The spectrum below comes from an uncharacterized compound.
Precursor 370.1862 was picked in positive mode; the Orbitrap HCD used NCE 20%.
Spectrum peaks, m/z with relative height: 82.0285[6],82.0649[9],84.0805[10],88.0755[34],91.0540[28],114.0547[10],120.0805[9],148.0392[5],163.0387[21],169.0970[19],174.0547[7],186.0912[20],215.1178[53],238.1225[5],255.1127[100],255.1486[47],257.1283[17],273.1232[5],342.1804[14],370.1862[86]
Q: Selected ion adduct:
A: [M+H]+
Q: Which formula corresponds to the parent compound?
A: C19H23N5O3
Q: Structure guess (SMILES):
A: O=C1CC(Cn2cc(C(=O)N3CCOCC3)nn2)CN1Cc1ccccc1
